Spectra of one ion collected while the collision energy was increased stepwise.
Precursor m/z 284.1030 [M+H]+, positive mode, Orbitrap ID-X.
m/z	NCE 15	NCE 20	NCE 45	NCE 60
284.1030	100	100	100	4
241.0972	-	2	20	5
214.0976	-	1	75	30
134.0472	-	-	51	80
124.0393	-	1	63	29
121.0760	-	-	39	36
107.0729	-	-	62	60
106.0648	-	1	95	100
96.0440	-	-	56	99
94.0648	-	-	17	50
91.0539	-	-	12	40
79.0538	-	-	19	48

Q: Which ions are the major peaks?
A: 91.0539 C7H7+; 79.0538 C6H7+
Q: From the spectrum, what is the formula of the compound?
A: C15H13N3O3
Q: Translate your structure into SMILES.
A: Cc1ccc(-n2c(-c3ccc(O)cc3O)n[nH]c2=O)cc1
